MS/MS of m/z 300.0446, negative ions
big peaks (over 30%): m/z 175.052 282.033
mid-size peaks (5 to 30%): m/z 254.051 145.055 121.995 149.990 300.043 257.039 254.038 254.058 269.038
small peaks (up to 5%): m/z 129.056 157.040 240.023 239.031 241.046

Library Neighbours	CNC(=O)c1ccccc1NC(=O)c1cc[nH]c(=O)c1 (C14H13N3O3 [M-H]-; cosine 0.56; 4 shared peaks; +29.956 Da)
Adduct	[M-H]-
Candidate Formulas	C14H11N3O3S (-0.8 ppm), C11H15ClF3NOS (+1.3 ppm), C10H10F2N5O2P (-7.1 ppm); 53 CHNOPSFCl formulas within 10 ppm
Formula	C14H11N3O3S
Fragments	282.033 C14H8N3O2S-, 254.051 C14H10N2OS-, 254.038 C13H8N3OS-, 149.990 C6H2N2OS-, 121.995 C5H2N2S-
Rdbe	11
Groups	nitro; benzene ring; thiophene; pyrimidine
Smiles	Cc1cc(Cc2nc3ccsc3c(=O)[nH]2)ccc1[N+](=O)[O-]
Instrument	Bruker timsTOF Pro 2
Collision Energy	40 eV
Ccs	170.9
